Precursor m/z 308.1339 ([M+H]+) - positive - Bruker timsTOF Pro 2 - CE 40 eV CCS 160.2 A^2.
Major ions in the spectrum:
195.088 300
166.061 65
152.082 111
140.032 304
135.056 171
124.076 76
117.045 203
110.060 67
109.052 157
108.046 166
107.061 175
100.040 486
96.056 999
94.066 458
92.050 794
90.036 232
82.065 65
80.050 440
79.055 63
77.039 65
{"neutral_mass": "307.1256", "precursor_ion": "C11H17F3N5O2+", "fragments": "195.088 C8H11N4O2+; 140.032 C4H5F3NO+; 100.040 C4H6NO2+; 96.056 C4H6N3+; 92.050 C6H6N+", "formula": "C11H16F3N5O2", "rdbe": "5", "groups": "methoxy, urea, pyrrolidine, trifluoromethyl", "smiles": "COC1CN(C(=O)N(C)CC(F)(F)F)CC1c1c[nH]nn1"}
